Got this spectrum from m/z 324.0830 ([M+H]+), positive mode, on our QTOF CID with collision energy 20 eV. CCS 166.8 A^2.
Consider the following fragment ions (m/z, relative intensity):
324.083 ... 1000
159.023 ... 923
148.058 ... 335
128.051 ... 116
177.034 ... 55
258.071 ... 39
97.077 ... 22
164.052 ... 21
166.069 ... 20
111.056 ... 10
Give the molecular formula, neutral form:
C11H15F2N3O4S
Please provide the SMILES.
Cc1n[nH]c(C)c1S(=O)(=O)N1CCC(C(=O)O)C(F)(F)C1
Name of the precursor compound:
1-[(3,5-dimethyl-1H-pyrazol-4-yl)sulfonyl]-3,3-difluoropiperidine-4-carboxylic acid
